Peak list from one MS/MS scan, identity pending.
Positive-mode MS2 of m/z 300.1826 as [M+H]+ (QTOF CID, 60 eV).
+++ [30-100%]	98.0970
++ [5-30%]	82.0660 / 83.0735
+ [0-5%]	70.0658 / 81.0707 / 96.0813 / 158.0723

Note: [M+H]+ assumed; M = 300.1826 - 1.0073 = 299.1753 Da.
Of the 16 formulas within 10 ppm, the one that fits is C16H21N5O (+2.4 ppm, RDBE 9).
Interpretation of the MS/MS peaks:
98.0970 C6H12N+, loss of C10H10N4O
96.0813 C6H10N+, loss of C10H12N4O
83.0735 C5H9N+, loss of C11H13N4O
82.0660 C5H8N+, loss of C11H14N4O
Fragmentation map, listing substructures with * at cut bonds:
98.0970 *C1(CC)CCCN1
96.0813 *C1(CC)CCCN1
83.0735 *CC1(*)CCCN1
82.0660 *CC1(*)CCCN1
With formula C16H21N5O, the structure that explains the spectrum is n1(-c2cccc(CNC(=O)C3(CC)CCCN3)c2)cncn1.
